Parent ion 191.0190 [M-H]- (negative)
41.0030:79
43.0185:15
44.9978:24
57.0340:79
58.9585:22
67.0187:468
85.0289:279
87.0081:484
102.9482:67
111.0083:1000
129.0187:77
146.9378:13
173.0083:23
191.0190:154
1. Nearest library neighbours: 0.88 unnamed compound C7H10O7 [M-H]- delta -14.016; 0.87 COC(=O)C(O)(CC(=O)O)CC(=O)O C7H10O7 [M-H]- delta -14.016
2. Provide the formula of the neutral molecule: C6H8O7
3. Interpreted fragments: 111.0083 C5H3O3-, 87.0081 C3H3O3-, 67.0187 C4H3O-
4. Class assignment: Carboxylic acids and derivatives / Tricarboxylic acids and derivatives
5. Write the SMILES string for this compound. O=C(O)CC(O)(CC(=O)O)C(=O)O
6. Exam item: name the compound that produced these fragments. citric acid
7. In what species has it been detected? Caenorhabditis elegans, Aronia melanocarpa, Vaccinium macrocarpon and 17 more
8. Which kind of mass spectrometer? Orbitrap ID-X, MSn scans merged into one pseudo-MS2
9. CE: merged NCE 20/30/40/60
